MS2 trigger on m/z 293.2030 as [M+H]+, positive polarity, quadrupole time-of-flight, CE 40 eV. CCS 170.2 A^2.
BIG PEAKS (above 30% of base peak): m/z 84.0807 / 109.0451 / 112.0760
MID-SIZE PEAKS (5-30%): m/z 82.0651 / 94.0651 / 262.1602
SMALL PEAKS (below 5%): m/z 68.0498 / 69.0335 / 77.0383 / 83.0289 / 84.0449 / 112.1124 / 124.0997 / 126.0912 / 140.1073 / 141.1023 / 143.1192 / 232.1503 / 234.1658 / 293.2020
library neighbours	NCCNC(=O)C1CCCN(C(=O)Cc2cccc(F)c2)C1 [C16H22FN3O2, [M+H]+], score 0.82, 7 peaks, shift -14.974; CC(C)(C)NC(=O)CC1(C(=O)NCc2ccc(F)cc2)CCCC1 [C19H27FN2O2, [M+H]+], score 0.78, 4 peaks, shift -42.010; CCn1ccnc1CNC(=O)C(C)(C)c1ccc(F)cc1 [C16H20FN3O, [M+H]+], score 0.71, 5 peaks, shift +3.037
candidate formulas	C19H29Cl (-0.2 ppm), C17H25FN2O (+2.2 ppm), C10H22F2N8 (+7.4 ppm); 11 CHNOPSFCl formulas within 10 ppm
formula	C17H25FN2O
fragments	112.0760 C6H10NO+; 109.0451 C7H6F+; 84.0807 C5H10N+
smiles	CNC(=O)C1CCN(C(C)CCc2cccc(F)c2)CC1
